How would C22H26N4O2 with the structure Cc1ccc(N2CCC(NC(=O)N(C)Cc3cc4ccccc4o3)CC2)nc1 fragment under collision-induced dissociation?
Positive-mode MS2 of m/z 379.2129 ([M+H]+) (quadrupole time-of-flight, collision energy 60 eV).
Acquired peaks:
m/z 77.0393 Th / 10 C6H5+, 92.0500 Th / 21 C6H6N+, 103.0548 Th / 11 C8H7+, 121.0765 Th / 86 C7H9N2+, 131.0496 Th / 100 C9H7O+, 147.0920 Th / 41 C9H11N2+, 173.1077 Th / 9 C11H13N2+, 175.1234 Th / 12 C11H15N2+
